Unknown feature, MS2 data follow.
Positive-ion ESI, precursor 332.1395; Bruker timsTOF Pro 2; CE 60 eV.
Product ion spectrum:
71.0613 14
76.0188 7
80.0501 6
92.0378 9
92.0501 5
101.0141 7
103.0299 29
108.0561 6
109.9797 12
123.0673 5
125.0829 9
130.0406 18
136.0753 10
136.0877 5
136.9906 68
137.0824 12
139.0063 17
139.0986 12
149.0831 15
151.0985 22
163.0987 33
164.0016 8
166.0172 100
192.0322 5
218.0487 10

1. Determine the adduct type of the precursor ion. [M+H]+
2. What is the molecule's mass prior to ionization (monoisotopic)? 331.1312
3. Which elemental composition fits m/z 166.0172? C7H5ClN3+
4. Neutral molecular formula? C15H18ClN7
5. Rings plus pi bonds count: 10
6. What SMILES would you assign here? N1(c2ncc(C#N)cc2Cl)CCC(c2nc(N(C)C)n[nH]2)CC1
